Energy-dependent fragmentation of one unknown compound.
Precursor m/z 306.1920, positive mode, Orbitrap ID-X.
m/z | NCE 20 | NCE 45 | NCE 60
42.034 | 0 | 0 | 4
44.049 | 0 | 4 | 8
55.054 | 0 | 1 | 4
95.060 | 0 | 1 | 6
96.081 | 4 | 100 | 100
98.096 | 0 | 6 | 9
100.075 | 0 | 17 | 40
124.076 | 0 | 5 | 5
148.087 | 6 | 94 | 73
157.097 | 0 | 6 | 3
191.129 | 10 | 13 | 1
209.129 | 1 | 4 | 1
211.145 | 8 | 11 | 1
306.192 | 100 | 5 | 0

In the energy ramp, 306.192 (C15H24N5O2+) starts as the base peak and 96.081 (C6H10N+) ends as it.
Give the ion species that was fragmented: [M+H]+. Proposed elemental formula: C15H23N5O2. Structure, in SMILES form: N1(C(=O)CN2CCC(Nc3ccncn3)CC2)CCOCC1.
